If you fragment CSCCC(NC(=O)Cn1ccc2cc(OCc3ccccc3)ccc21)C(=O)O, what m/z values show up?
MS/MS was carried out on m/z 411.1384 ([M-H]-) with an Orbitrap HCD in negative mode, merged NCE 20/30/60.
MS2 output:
peak_mz	46.9955	131.0366	144.0444	147.0314	148.0426	215.0809	320.0817	411.1366
I	28	26	100	16	42	14	19	27
